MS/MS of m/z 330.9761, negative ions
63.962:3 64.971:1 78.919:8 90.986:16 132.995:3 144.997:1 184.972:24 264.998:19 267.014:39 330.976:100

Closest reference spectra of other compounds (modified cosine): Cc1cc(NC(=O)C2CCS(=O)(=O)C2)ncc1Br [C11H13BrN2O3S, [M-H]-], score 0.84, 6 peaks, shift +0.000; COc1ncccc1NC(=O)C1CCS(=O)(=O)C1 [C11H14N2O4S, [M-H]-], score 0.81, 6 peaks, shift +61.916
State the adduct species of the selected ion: [M-H]-
Suggest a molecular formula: C11H13BrN2O3S
Hallmark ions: 78.919 = bromide
2D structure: Cc1nc(NC(=O)C2CCS(=O)(=O)C2)ccc1Br
Instrument: Bruker timsTOF Pro 2
Collision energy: 20/40/60 eV combined
CCS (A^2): 168.0
